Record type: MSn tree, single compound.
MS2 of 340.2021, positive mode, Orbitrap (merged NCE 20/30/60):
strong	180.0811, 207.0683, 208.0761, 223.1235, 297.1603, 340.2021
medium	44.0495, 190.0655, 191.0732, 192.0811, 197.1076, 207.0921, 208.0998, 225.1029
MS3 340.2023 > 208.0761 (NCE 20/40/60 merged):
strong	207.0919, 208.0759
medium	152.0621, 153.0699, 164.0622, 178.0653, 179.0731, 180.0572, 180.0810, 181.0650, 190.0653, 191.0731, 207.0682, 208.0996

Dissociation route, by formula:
C20H26N3O2+ -(C6H16N2O)-> C14H10NO+
1. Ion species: [M+H]+
2. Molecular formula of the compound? C20H25N3O2
3. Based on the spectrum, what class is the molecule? Ergoline and derivatives / Lysergic acids and derivatives
4. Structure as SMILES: CCC(CO)NC(=O)C1C=C2c3cccc4[nH]cc(c34)CC2N(C)C1
5. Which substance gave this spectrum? methylergonovine
